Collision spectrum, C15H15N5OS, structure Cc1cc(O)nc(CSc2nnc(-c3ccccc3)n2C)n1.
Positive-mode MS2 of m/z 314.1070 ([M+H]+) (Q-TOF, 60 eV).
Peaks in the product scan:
77.039: 86
84.044: 67
92.050: 9
95.061: 26
100.022: 15
104.050: 25
111.056: 7
118.052: 10
118.065: 47
119.060: 51
124.063: 8
127.033: 78
128.017: 9
132.068: 15
133.076: 18
155.028: 100
160.087: 88
190.044: 34
CCS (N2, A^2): 171.9
